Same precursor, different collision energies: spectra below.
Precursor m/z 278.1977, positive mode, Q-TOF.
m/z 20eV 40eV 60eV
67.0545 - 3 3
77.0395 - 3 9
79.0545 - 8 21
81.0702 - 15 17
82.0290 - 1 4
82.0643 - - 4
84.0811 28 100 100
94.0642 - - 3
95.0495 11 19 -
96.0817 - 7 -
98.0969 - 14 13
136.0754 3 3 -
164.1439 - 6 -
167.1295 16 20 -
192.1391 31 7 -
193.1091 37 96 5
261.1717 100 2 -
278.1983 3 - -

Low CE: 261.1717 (C14H21N4O+) most intense. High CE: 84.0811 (C5H10N+) most intense.
{"adduct": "[M+H]+", "fragments": "261.1717 C14H21N4O+, 193.1091 C9H13N4O+, 192.1391 C12H18NO+, 167.1295 C8H15N4+, 98.0969 C6H12N+, 95.0495 C6H7O+, 84.0811 C5H10N+, 81.0702 C6H9+", "formula": "C14H23N5O", "smiles": "CC(N)(C(=O)N1CCCC(Cn2cncn2)C1)C1CC1"}
